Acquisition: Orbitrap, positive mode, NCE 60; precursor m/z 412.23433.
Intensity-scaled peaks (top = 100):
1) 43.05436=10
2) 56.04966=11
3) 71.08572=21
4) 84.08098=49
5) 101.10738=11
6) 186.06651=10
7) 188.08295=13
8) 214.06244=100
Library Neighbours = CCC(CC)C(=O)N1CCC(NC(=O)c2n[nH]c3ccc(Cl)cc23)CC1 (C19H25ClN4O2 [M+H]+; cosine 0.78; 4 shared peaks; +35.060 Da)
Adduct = [M+H]+
Formula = C22H29N5O3
Fragments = 101.10738 C5H13N2+; 84.08098 C5H10N+; 71.08572 C5H11+
Groups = amide, urea, pyridine, piperidine
Smiles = CCC(CC)C(=O)N1CCC(NC(=O)Nc2ccc(Oc3cccnc3)nc2)CC1
